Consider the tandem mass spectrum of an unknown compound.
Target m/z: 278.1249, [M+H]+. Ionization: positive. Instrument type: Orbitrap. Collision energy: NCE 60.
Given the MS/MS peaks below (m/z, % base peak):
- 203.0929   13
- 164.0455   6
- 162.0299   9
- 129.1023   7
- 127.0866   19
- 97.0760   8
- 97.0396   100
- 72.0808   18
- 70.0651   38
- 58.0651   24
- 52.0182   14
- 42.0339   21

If [M+H]+ is correct, the neutral compound is 278.1249 - 1.0073 = 277.1176 Da.
Tolerance 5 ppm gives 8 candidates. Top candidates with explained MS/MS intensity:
C12H15N5O3 +0.5 ppm, 100%
C10H17F2N5S +1.3 ppm, 44%
C12H23NO2S2 +2.2 ppm, 46%
C7H16ClN9O +3.6 ppm, 100%
C9H16FN5O4 -3.6 ppm, 95%
Equal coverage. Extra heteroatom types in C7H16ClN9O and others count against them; C12H15N5O3 stands (+0.5 ppm, RDBE 8).
Product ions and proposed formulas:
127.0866 C6H11N2O+, loss of C6H5N3O2
97.0396 C4H5N2O+, loss of C8H11N3O2
72.0808 C4H10N+, loss of C8H6N4O3
70.0651 C4H8N+, loss of C8H8N4O3
58.0651 C3H8N+, loss of C9H8N4O3
52.0182 C3H2N+, loss of C9H14N4O3
42.0339 C2H4N+, loss of C10H12N4O3
Annotation: CC1CN(C(=O)c2nccnc2C(N)=O)CC(=O)N1C, C12H15N5O3
